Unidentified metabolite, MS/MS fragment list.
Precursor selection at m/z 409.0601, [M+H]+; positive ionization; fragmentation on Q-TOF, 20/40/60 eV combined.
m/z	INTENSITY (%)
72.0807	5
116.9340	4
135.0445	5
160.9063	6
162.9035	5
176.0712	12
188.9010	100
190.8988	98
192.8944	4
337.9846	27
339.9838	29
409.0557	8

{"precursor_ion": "C18H22BrN2O2S+", "formula": "C18H21BrN2O2S", "groups": "amide, methoxy, tertiary amine, benzene ring, pyrrolidine, thiophene, aryl bromide", "smiles": "C1CCCN1C(CNC(=O)c1ccc(Br)s1)c1ccccc1OC"}
